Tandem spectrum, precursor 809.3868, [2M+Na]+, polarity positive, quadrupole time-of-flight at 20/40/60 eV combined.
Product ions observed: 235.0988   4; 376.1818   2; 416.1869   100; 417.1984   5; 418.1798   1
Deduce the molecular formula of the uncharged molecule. C19H25F2N5O2. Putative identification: N-{1-[2-(difluoromethoxy)phenyl]propyl}-5-methyl-1-(piperidin-4-yl)-1H-1,2,3-triazole-4-carboxamide. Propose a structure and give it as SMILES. CCC(NC(=O)c1nnn(C2CCNCC2)c1C)c1ccccc1OC(F)F.
